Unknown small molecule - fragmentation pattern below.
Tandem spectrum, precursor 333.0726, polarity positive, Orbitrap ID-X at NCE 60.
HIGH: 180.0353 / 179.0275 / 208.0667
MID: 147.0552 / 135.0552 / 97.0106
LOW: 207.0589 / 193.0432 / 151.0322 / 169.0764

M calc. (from [M+H]+): 333.0726 - 1.0073 = 332.0653 Da
Mass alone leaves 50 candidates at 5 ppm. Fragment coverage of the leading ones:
C16H16N2O2S2 0.0 ppm, 100%
C13H14F2N2O4S +3.3 ppm, 100%
C11H11F3N6OS -4.2 ppm, 100%
Result: C16H16N2O2S2 (0.0 ppm, RDBE 10). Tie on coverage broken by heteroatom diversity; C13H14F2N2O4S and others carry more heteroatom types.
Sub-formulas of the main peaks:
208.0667 C10H12N2OS+, loss of C6H5OS
207.0589 C10H11N2OS+, loss of C6H6OS
180.0353 C8H8N2OS+, loss of C8H9OS
179.0275 C8H7N2OS+, loss of C8H10OS
147.0552 C8H7N2O+, loss of C8H10OS2
97.0106 C5H5S+, loss of C11H12N2O2S
Spectrum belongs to 2-[(5-ethoxy-1-methyl-1H-benzimidazol-2-yl)sulfanyl]-1-(2-thienyl)ethanone (C16H16N2O2S2); structure given as CCOc1ccc2c(c1)nc(SCC(=O)c1cccs1)n2C.
